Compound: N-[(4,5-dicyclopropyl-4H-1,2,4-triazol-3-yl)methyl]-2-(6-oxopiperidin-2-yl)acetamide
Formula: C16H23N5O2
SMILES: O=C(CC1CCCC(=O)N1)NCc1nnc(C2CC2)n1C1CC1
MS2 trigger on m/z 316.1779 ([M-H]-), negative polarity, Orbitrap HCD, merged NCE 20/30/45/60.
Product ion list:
41.9981 (74), 58.0293 (195), 81.0452 (72), 96.0449 (66), 98.0606 (89), 137.0827 (435), 138.0668 (63), 177.1140 (59), 179.0932 (713), 219.1245 (332), 276.1459 (174), 316.1774 (999)
